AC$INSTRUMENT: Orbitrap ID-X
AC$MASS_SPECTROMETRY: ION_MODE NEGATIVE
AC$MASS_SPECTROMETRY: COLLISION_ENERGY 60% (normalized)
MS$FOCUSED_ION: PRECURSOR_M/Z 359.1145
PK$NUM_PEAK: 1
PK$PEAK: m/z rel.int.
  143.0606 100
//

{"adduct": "[M+HCOO]-", "candidate_formulas": "C11H18N6O3S (+0.6 ppm), C19H14N4O (-1.5 ppm), C9H20FN4O5P (+2.4 ppm), C8H19FN6O4S (-3.0 ppm), C10H22N2O7S (+4.9 ppm); 24 CHNOPSFCl formulas within 5 ppm", "formula": "C19H14N4O", "precursor_ion": "C20H15N4O3-", "rdbe": "15", "smiles": "O=C(Nc1ccc2ncccc2c1)Nc1ccc2ncccc2c1", "name": "1,3-Di-6-quinolylurea"}
